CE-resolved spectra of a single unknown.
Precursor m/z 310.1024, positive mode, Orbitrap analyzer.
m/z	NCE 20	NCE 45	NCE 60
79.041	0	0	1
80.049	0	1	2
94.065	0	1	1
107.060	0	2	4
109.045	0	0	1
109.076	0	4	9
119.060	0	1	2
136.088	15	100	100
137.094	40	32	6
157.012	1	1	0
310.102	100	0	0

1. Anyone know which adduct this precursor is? [M+H]+
2. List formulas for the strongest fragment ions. 137.094 C7H11N3+
3. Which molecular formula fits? C14H16FN3O2S
4. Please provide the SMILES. Cc1ccc(S(=O)(=O)Nc2c3c(nn2C)CCC3)c(F)c1
